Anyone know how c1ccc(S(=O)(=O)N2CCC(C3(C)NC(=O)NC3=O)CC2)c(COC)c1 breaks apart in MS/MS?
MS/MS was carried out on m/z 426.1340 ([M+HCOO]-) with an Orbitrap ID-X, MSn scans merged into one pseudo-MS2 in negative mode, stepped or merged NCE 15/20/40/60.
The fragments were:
over 30%: 380.129 [C17H22N3O5S-], 112.028 [C4H4N2O2-]
5 to 30%: 41.998 [CNO-], 200.038 [C8H10NO3S-], 111.020 [C4H3N2O2-], 185.027 [C8H9O3S-], 309.128 [C15H21N2O3S-]
up to 5%: 124.077 [C7H10NO-]
